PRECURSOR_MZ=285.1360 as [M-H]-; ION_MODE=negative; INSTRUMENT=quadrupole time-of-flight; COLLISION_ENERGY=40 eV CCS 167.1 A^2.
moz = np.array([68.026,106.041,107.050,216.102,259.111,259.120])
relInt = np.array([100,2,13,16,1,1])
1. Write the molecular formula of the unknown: C15H18N4O2
2. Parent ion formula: C15H17N4O2-
3. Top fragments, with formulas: 216.102 C13H14NO2-, 107.050 C7H7O-, 68.026 C2H2N3-
4. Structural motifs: amide; phenol; benzene ring; piperidine
5. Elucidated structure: Cc1ccc(O)c(C(=O)N2CCCC(n3ccnn3)C2)c1
6. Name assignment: 4-methyl-2-[3-(1H-1,2,3-triazol-1-yl)piperidine-1-carbonyl]phenol
